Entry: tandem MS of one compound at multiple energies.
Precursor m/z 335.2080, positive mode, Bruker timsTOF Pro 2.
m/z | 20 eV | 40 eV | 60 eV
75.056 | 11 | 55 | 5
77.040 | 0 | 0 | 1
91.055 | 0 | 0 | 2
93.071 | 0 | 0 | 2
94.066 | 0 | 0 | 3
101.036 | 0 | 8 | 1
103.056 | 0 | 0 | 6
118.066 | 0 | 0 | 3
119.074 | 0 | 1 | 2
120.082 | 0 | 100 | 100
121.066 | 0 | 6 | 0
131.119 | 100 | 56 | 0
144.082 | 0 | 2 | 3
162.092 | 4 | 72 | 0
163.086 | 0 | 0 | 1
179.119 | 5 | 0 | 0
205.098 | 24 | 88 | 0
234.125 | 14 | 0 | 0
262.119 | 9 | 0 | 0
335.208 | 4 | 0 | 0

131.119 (C6H15N2O+) is most intense at low collision energy but is overtaken by 120.082 (C8H10N+) at high collision energy.
Adduct: [M+H]+
Formula: C17H26N4O3
Name: N-tert-butyl-2-({[2-(4-acetamidophenyl)ethyl]carbamoyl}amino)acetamide
Smiles: CC(=O)Nc1ccc(CCNC(=O)NCC(=O)NC(C)(C)C)cc1
